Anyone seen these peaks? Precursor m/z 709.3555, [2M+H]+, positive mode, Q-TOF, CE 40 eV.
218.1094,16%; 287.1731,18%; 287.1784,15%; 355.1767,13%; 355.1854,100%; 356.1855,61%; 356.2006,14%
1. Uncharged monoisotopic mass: 354.1755
2. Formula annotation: C18H24F2N2O3
